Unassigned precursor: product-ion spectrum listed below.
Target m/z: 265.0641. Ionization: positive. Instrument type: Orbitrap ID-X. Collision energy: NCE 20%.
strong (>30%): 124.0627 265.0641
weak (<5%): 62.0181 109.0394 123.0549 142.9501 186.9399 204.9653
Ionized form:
[M+H]+
Elemental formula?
C12H12N2O3S
What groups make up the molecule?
methoxy, sulfonamide, benzene ring, pyridine
Canonical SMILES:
COc1ccc(NS(=O)(=O)c2ccccc2)cn1
